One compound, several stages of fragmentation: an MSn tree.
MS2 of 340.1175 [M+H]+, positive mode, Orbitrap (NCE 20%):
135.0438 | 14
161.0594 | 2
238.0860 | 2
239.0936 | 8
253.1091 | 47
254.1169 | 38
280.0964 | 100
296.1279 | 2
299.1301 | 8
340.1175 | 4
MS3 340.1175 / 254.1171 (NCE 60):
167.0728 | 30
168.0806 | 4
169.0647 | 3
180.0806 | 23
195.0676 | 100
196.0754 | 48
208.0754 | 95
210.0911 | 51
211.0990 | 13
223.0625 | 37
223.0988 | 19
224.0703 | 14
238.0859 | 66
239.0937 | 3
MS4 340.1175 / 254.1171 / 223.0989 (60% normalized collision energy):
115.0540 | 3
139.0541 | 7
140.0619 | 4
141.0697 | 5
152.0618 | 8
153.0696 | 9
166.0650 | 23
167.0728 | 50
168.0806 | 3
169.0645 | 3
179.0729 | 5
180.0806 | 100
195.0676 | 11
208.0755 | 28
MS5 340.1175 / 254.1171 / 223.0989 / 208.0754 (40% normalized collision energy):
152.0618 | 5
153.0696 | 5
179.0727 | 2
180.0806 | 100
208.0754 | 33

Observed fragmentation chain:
C19H18NO5+, minus C3H2O3 gives C16H16NO2+, minus CH3O gives C15H13NO+, minus CH3 gives C14H10NO+
FORMULA	C19H17NO5
CLASS	Phenol ethers / Anisoles
SMILES	COc1ccc(-c2noc(CC(=O)O)c2-c2ccc(OC)cc2)cc1
NAME	mofezolac
